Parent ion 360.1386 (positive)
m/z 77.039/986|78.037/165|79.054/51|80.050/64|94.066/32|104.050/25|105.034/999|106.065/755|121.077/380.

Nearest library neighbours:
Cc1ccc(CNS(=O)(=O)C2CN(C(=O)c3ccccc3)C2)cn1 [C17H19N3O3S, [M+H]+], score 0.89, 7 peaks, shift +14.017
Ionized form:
[M+H]+
Deduce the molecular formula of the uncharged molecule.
C18H21N3O3S
Which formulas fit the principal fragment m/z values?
121.077 C7H9N2+, 106.065 C7H8N+, 105.034 C7H5O+, 78.037 C2H8NS+, 77.039 C6H5+
Which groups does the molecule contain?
amide; sulfonamide; benzene ring; pyridine
Predicted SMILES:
c1(C(C)N(C)S(=O)(=O)C2CN(C(=O)c3ccccc3)C2)cccnc1
Instrument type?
Bruker timsTOF Pro 2
Energy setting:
60 eV
Collision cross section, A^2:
176.6
